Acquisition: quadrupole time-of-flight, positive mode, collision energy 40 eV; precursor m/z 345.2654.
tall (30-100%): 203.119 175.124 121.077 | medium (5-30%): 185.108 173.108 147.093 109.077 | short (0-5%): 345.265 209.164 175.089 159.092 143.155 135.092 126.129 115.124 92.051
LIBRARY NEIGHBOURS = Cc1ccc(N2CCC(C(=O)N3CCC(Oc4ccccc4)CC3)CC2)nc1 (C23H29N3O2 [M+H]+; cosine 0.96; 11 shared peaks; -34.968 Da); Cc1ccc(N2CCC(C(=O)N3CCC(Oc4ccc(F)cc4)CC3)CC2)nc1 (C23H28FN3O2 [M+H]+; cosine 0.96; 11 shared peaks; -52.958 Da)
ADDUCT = [M+H]+
FORMULA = C20H32N4O
SMILES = N1(c2ccc(C)cn2)CCC(C(=O)N2CCC(N(CC)CC)C2)CC1
